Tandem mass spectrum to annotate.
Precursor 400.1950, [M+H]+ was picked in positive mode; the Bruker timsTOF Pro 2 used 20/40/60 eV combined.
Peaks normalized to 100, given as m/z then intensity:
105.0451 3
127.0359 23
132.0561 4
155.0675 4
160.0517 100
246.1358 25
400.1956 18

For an [M+H]+ ion, the uncharged species has mass 400.1950 - 1.0073 = 399.1877 Da.
Taking C21H23F2N5O from the 78 candidates at 10 ppm (+1.6 ppm error, RDBE 12).
Going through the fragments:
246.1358 C12H16N5O+, loss of C9H8F2
160.0517 C8H6N3O+, loss of C13H18F2N2
155.0675 C9H9F2+, loss of C12H15N5O
132.0561 C7H6N3+, loss of C14H18F2N2O
127.0359 C7H5F2+, loss of C14H19N5O
Fragment-to-structure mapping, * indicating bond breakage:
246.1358 *N1CCN(C(=O)c2cnn3ccc(C)nc23)CC1
160.0517 *C(=O)c1cnn2ccc(C)nc12
155.0675 *C(CC)c1ccc(F)cc1F
132.0561 *c1cnn2ccc(C)nc12
Our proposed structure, CCC(c1ccc(F)cc1F)N1CCN(C(=O)c2cnn3ccc(C)nc23)CC1, matches the formula C21H23F2N5O.
